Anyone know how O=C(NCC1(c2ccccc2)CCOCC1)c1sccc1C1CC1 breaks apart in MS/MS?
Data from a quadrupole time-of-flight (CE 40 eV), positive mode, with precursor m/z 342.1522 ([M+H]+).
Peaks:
{"mz": 77.0391, "int": 2}; {"mz": 79.0547, "int": 6}; {"mz": 91.0547, "int": 5}; {"mz": 123.0273, "int": 100}; {"mz": 125.0233, "int": 5}; {"mz": 129.0710, "int": 4}; {"mz": 151.0221, "int": 51}; {"mz": 153.0186, "int": 3}; {"mz": 168.0487, "int": 4}
CCS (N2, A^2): 180.1
